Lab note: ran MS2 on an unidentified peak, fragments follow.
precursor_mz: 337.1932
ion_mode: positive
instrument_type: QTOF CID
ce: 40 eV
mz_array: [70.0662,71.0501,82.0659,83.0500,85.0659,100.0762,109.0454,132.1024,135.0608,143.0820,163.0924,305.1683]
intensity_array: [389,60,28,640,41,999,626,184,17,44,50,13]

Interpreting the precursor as [M+H]+ gives M = 337.1932 - 1.0073, i.e. 336.1859 Da.
Mass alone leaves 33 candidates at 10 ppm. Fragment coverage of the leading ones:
C18H25FN2O3 +3.0 ppm, 62%
C12H26FN6O2P +6.1 ppm, 60%
C11H22F2N8O2 +7.6 ppm, 60%
Tie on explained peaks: C18H25FN2O3 vs C11H22F2N8O2. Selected C18H25FN2O3 at +3.0 ppm, RDBE 7.
Annotated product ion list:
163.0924 C11H12F+, loss of C7H14N2O3
143.0820 C6H11N2O2+, loss of C12H15FO
132.1024 C6H14NO2+, loss of C12H12FNO
109.0454 C7H6F+, loss of C11H20N2O3; fluorobenzyl
100.0762 C5H10NO+, loss of C13H16FNO2
85.0659 C5H9O+, loss of C13H17FN2O2
83.0500 C5H7O+, loss of C13H19FN2O2
71.0501 C4H7O+, loss of C14H19FN2O2
70.0662 C4H8N+, loss of C14H18FNO3
Portions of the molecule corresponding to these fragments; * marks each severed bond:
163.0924 *CC1(c2ccc(F)cc2)CCC1
143.0820 *NC(=O)NC1COCCC1*
132.1024 *NC1COCCC1OC
100.0762 *NC1COCCC1*
Annotated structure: rac-3-{[1-(4-fluorophenyl)cyclobutyl]methyl}-1-[(3R,4R)-4-methoxyoxan-3-yl]urea (C18H25FN2O3), COC1CCOCC1NC(=O)NCC1(c2ccc(F)cc2)CCC1
